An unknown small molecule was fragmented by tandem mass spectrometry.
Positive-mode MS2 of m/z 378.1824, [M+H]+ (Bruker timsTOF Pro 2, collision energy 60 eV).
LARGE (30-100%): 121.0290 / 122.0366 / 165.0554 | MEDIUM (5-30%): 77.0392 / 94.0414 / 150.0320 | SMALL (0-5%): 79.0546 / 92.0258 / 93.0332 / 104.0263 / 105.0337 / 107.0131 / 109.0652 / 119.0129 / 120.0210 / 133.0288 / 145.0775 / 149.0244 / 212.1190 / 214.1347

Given [M+H]+, one obtains M = 378.1824 - 1.0073 = 377.1751 Da.
10 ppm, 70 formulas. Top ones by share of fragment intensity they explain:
C19H24FN3O4 +0.1 ppm, 100%
C20H28NO4P -1.2 ppm, 100%
C15H23N9OS +1.3 ppm, 100%
C21H28ClNO3 -1.7 ppm, 100%
C22H23N3O3 +3.1 ppm, 100%
Candidate C22H23N3O3 preferred (+3.1 ppm, RDBE 13); candidates such as C19H24FN3O4 achieve the same coverage only with more heteroatom kinds.
Interpretation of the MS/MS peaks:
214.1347 C13H16N3+, loss of C9H8O3
212.1190 C13H14N3+, loss of C9H10O3
165.0554 C9H9O3+, loss of C13H15N3
150.0320 C11H4N+, loss of C11H20N2O3
149.0244 C8H5O3+, loss of C14H19N3
121.0290 C7H5O2+, loss of C15H19N3O
77.0392 C6H5+, loss of C16H19N3O3; phenyl
Suggested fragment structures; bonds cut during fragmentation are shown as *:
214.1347 *Nc1c(C)c(C2CC2)nn1-c1ccccc1
212.1190 *Nc1c(C)c(C2CC2)nn1-c1ccccc1
165.0554 *C(=O)c1cccc(OC)c1OC
77.0392 *c1ccccc1
The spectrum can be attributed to N-(3-cyclopropyl-4-methyl-1-phenyl-1H-pyrazol-5-yl)-2,3-dimethoxybenzamide, C22H23N3O3, COc1cccc(C(=O)Nc2c(C)c(C3CC3)nn2-c2ccccc2)c1OC.
